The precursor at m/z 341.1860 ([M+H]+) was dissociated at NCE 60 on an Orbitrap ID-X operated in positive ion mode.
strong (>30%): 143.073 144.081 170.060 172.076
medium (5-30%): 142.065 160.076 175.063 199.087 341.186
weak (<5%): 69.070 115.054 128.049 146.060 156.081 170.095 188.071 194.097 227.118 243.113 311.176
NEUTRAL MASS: 340.1787
PRECURSOR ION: C20H25N2O3+
FRAGMENTS: 243.113 C14H15N2O2+; 199.087 C12H11N2O+; 172.076 C11H10NO+; 170.060 C11H8NO+; 144.081 C10H10N+; 143.073 C10H9N+; 142.065 C10H8N+
FORMULA: C20H24N2O3
RDBE: 10
GROUPS: amide; benzene ring; pyridine; morpholine
SMILES: Cc1ccc2cc(C(=O)N3CC(C)OC4(CCOCC4)C3)ccc2n1
